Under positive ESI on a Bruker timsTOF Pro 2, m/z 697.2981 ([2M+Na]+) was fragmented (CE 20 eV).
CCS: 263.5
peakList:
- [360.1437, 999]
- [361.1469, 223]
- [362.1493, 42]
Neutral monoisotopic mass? 337.1539. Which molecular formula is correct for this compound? C18H19N5O2. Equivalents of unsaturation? 12.
